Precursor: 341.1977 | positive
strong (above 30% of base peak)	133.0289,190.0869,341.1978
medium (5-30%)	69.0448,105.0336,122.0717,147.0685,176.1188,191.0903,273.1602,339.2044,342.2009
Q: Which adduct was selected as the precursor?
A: [M+H]+
Q: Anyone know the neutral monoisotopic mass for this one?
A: 340.1899
Q: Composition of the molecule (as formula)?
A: C19H24N4O2
Q: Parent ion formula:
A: C19H25N4O2+
Q: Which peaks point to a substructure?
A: 105.0336 = benzoyl
Q: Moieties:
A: amide; benzene ring; imidazole
Q: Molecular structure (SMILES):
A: CCN(C)C(=O)c1cccc(C(=O)NC2CCCC2n2ccnc2)c1
Q: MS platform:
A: Bruker timsTOF Pro 2
Q: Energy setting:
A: stepped 20/40/60 eV
Q: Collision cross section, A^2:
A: 178.4
